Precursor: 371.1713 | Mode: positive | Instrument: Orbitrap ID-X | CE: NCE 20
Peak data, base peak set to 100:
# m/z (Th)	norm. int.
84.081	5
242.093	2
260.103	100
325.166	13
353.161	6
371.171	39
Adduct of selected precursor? [M+H]+
MONOISOTOPIC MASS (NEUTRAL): 370.1641
Possible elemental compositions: C19H22N4O4 (-0.2 ppm), C18H30Cl2F2O (-0.4 ppm), C11H24ClFN8O3 (-1.0 ppm); 38 CHNOPSFCl formulas within 5 ppm
What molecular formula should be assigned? C19H22N4O4
2D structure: O=C(CCn1ccnc1)Nc1cccc(C(=O)N2CCCCC2C(=O)O)c1
